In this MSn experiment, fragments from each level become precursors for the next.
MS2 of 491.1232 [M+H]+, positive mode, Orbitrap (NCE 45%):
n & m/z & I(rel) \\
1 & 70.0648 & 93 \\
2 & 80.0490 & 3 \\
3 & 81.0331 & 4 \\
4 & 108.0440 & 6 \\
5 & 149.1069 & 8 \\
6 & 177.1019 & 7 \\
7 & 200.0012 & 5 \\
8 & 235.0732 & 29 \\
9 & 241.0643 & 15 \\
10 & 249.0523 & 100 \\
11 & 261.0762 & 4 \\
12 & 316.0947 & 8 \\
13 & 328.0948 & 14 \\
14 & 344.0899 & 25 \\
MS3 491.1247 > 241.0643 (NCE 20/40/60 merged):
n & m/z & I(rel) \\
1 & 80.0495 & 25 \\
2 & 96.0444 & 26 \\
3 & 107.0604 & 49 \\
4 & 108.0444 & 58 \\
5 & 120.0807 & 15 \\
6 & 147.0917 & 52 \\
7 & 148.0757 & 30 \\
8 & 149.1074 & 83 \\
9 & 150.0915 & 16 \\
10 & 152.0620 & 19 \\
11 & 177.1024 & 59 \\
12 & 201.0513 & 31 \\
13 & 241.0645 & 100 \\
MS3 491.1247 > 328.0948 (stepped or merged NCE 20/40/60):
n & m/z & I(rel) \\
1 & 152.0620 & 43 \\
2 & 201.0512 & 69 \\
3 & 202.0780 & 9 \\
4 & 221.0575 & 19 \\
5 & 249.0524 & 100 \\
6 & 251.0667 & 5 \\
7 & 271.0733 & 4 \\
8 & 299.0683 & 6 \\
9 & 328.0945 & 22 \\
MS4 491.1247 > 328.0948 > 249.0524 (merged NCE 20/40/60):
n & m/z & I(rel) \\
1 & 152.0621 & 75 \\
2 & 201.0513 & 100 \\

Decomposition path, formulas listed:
C24H22F3N2O4S+ -(C14H9F3O)-> C10H13N2O3S+
C24H22F3N2O4S+ -(C5H9NO3S)-> C19H13F3NO+ -(C5H5N)-> C14H8F3O+
FORMULA	C24H21F3N2O4S
SMILES	O=C(Cn1cc(S(=O)(=O)N2CCCC2)ccc1=O)c1ccc(-c2cccc(C(F)(F)F)c2)cc1
NAME	TBOPP
